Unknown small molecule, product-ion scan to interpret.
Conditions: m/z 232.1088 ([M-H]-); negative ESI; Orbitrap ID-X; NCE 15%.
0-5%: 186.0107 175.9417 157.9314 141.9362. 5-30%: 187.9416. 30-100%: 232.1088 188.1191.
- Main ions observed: 188.1191 C11H14N3-
- Which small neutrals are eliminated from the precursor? CO2 (carbon dioxide) to 188.1191
- Give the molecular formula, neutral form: C12H15N3O2
- In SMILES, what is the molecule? CCC(C)n1ncc2c(C(=O)O)cc(C)nc21
